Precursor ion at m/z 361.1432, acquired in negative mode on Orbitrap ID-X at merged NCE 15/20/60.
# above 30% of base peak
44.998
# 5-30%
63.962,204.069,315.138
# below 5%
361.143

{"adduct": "[M+HCOO]-", "formula": "C14H24N2O4S", "precursor_ion": "C15H25N2O6S-"}
